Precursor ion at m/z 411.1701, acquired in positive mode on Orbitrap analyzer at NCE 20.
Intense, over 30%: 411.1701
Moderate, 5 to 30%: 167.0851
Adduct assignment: [M+H]+. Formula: C26H22N2O3. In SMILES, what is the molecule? COc1cc(=O)n(-c2ccccc2)cc1C(=O)NC(c1ccccc1)c1ccccc1.
